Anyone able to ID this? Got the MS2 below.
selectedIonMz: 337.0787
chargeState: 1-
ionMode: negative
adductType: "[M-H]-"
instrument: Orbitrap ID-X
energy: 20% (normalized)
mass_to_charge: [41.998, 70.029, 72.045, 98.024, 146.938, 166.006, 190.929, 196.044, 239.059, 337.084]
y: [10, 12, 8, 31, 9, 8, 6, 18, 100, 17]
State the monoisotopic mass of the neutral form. 338.0856. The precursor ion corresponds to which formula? C16H18ClN2O2S-. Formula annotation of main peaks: 239.059 C11H12ClN2O2-; 196.044 C9H10NO2S-; 98.024 C4H4NO2-; 70.029 C3H4NO-; 41.998 CNO-. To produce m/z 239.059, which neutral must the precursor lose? C5H6S. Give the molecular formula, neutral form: C16H19ClN2O2S. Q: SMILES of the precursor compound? CC(O)(CNC(=O)NCc1ccc(Cl)cc1)Cc1ccsc1.
